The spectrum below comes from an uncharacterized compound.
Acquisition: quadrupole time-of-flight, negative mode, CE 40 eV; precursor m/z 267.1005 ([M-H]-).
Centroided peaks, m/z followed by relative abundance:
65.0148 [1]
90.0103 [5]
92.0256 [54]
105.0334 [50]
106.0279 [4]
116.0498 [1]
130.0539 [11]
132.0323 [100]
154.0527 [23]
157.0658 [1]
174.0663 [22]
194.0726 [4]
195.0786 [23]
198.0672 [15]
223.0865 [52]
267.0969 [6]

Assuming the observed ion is [M-H]-, M is 267.1005 + 1.0073 = 268.1078 Da.
Of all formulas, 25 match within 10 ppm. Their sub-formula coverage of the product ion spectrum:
C13H12N6O +1.9 ppm, 100%
C10H13FN6O2 -2.3 ppm, 100%
C11H17N4O2P -4.2 ppm, 96%
C12H16N2O5 +6.9 ppm, 95%
Result: C13H12N6O (+1.9 ppm, RDBE 11). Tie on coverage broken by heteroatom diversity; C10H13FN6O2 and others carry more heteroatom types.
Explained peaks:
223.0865 C12H9N5-, loss of CH2NO
132.0323 C5H2N5-, loss of C8H9NO
130.0539 C8H6N2-, loss of C5H5N4O
Our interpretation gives 2-[4-({1H-pyrazolo[3,4-d]pyrimidin-4-yl}amino)phenyl]acetamide (C13H12N6O): NC(=O)Cc1ccc(Nc2ncnc3[nH]ncc23)cc1
